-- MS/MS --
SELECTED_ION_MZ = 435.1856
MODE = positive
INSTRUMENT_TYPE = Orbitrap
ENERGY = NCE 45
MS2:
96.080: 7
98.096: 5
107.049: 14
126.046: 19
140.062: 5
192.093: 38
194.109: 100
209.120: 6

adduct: [M+H]+
formula: C21H27FN4O3S
smiles: CC(C)S(=O)(=O)c1ccc(CC(=O)NCC2CCN(c3ncc(F)cn3)CC2)cc1
